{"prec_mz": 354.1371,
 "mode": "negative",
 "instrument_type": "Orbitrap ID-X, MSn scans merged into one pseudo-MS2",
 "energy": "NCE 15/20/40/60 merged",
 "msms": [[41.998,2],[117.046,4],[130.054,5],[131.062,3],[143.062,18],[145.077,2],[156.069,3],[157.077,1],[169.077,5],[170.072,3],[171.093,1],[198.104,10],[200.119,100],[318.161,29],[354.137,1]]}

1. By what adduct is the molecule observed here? [M+Cl]-
2. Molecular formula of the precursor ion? C20H21ClN3O-
3. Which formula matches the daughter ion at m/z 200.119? C12H14N3-
4. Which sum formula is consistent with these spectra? C20H21N3O
5. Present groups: amide; benzene ring; piperidine; imidazole
6. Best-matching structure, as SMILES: N1(C(=O)Cc2ccccc2)CCC(c2nc3ccccc3[nH]2)CC1
